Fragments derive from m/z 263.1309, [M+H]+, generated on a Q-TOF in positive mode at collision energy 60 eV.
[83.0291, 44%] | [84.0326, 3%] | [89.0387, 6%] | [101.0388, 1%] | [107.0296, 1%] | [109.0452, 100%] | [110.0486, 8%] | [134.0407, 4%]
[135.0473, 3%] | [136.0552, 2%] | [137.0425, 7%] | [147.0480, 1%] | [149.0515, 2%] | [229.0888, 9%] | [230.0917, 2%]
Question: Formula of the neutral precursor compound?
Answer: C13H15FN4O
Question: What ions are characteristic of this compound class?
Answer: 109.0452 = fluorobenzyl
Question: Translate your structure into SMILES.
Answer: Cc1ccc(F)cc1C(=O)Nc1nnc(C(C)C)[nH]1
